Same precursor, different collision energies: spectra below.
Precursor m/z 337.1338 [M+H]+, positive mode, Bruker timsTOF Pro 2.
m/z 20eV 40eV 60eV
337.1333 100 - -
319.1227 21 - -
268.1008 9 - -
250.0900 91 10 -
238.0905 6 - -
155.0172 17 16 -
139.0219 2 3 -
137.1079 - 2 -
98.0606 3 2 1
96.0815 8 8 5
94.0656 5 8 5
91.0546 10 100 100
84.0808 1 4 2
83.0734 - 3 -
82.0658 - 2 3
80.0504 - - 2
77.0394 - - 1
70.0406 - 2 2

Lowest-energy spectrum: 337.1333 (C15H21N4O3S+) on top. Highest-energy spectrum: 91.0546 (C7H7+) on top.
Fragments	319.1227 C15H19N4O2S+, 250.0900 C13H16NO2S+, 155.0172 C7H7O2S+, 91.0546 C7H7+
Formula	C15H20N4O3S
Smiles	Cc1cccc(S(=O)(=O)N2CCCC(O)(Cn3ccnn3)C2)c1
Name	1-(3-methylbenzenesulfonyl)-3-[(1H-1,2,3-triazol-1-yl)methyl]piperidin-3-ol
